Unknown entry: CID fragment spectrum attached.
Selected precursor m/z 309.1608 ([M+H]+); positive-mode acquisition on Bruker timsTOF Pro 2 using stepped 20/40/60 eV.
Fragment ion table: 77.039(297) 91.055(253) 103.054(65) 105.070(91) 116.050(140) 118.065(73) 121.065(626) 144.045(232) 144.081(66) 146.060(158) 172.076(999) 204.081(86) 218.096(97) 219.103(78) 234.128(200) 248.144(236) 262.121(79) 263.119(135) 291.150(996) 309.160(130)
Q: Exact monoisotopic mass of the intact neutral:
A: 308.1525
Q: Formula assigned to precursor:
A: C19H21N2O2+
Q: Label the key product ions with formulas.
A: 291.150 C19H19N2O+, 172.076 C11H10NO+, 146.060 C9H8NO+, 144.045 C9H6NO+, 121.065 C8H9O+, 116.050 C8H6N+, 91.055 C7H7+, 77.039 C6H5+
Q: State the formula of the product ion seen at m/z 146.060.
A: C9H8NO+
Q: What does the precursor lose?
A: H2O (water) to 291.150
Q: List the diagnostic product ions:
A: 91.055 = benzyl/tropylium, 77.039 = phenyl
Q: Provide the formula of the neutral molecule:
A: C19H20N2O2
Q: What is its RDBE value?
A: 11
Q: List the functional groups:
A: amide, alcohol, benzene ring, indole
Q: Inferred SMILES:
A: CCn1cc(C(=O)NCc2cccc(CO)c2)c2ccccc21
